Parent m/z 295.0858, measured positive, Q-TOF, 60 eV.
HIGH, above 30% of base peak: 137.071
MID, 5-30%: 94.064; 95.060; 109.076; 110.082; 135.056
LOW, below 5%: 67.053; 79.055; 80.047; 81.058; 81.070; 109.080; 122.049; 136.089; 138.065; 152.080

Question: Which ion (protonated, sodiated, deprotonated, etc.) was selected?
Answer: [M+H]+
Question: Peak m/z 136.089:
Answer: C7H10N3+
Question: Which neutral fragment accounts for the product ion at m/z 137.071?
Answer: C5H6N2O2S
Question: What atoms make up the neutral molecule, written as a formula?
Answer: C12H14N4O3S
Question: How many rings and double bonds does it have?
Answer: 8
Question: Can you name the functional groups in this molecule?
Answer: carboxylic acid; amide; pyrazole; thiazole
Question: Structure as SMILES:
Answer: Cc1nn(C)c(C)c1C(=O)NCc1nc(C(=O)O)cs1
